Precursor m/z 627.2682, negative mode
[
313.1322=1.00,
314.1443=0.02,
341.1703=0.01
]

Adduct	[2M-H]-
Formula	C16H18N4O3
Precursor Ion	C32H35N8O6-
Fragments	313.1322 C16H17N4O3-
Instrument	Bruker timsTOF Pro 2
Collision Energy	20 eV
Ccs	241.2
